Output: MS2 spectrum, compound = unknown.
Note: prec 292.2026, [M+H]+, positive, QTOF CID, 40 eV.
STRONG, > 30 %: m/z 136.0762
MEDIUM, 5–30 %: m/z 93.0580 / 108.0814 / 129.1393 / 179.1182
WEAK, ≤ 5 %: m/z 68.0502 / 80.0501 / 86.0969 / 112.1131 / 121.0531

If [M+H]+ is correct, the neutral compound is 292.2026 - 1.0073 = 291.1953 Da.
10 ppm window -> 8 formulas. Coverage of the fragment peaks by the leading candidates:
C16H25N3O2 +2.2 ppm, 100%
C11H26ClN7 +5.2 ppm, 76%
C9H22FN9O +7.5 ppm, 36%
Best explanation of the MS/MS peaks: C16H25N3O2 (+2.2 ppm, RDBE 6).
Which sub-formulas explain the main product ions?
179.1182 C10H15N2O+, loss of C6H11NO
136.0762 C8H10NO+, loss of C8H16N2O
129.1393 C7H17N2+, loss of C9H9NO2
121.0531 C7H7NO+, loss of C9H19N2O
108.0814 C7H10N+, loss of C9H16N2O2
93.0580 C6H7N+, loss of C10H19N2O2
86.0969 C5H12N+, loss of C11H14N2O2; leucine/isoleucine immonium
80.0501 C5H6N+, loss of C11H20N2O2
These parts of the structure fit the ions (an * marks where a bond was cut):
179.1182 *CCN(*)C(=O)c1cc[nH]c1C(C)C
136.0762 *C(=O)c1cc[nH]c1C(C)C
108.0814 *c1cc[nH]c1C(C)C
Output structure CC(C)CC1C(=O)NCCN1C(=O)c1cc[nH]c1C(C)C, formula C16H25N3O2.
